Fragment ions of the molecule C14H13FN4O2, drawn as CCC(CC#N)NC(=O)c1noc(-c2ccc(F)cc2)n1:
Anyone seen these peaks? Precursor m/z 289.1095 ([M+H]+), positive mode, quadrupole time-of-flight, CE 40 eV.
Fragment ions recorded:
<mz>123.025 95.030 82.067 75.024 74.016</mz>
<intensity>100 45 7 3 2</intensity>
<ann>"" "C6H4F+" "C5H8N+" "" ""</ann>
